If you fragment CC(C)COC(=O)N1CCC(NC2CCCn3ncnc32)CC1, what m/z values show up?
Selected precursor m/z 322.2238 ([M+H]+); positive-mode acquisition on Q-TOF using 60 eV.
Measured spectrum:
(67.055, 0.03), (68.049, 0.10), (70.065, 0.07), (78.034, 0.04), (82.065, 0.06), (84.081, 0.46), (95.061, 0.04), (98.097, 0.13), (108.081, 0.05), (110.097, 0.60), (120.056, 0.03), (122.072, 1.00), (124.086, 0.04), (128.071, 0.06).
Ion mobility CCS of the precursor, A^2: 175.4
